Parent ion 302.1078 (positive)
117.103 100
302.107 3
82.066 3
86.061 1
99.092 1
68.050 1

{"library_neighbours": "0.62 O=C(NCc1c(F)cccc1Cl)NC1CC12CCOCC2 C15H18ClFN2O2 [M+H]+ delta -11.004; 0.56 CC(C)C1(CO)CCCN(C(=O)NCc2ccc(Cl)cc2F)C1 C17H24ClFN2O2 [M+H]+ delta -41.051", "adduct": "[M+H]+", "neutral_mass": "301.0993", "candidate_formulas": "C13H17ClFN3O2 (+4.0 ppm), C10H21ClFN3O2S (-7.2 ppm), C11H21F2NO2S2 (+7.8 ppm); 37 CHNOPSFCl formulas within 10 ppm", "formula": "C13H17ClFN3O2", "fragments": "117.103 C5H13N2O+", "smiles": "CN(C(=O)NCc1c(F)cccc1Cl)C1CNCC1O", "instrument": "Bruker timsTOF Pro 2", "collision_energy": "20 eV"}
